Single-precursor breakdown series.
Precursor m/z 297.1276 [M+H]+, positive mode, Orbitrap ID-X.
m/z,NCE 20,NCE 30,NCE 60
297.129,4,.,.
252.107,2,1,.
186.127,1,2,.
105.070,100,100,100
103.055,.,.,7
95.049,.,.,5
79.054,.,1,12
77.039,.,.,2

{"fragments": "105.070 C8H9+; 79.054 C6H7+", "formula": "C14H20N2O3S", "smiles": "Cc1cccc(CNC2(C(N)=O)CCS(=O)(=O)CC2)c1"}
